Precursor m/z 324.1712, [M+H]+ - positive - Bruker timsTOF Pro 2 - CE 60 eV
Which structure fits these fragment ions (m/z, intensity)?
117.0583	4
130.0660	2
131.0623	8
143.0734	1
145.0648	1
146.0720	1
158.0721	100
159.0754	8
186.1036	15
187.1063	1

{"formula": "C19H21N3O2", "smiles": "Cc1ccc(OCC(O)Cn2nccc2-c2cccnc2)c(C)c1"}
